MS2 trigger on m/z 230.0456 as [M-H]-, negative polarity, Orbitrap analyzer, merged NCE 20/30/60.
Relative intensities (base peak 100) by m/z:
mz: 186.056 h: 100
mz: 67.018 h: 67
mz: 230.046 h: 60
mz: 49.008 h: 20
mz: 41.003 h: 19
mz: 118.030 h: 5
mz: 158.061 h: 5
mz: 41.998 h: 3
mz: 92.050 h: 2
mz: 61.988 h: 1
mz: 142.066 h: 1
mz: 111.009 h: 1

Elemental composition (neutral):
C12H9NO4
Canonical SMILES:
O=C(Nc1ccccc1C(=O)O)c1ccco1
Exam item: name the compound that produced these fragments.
2-(furan-2-amido)benzoic acid
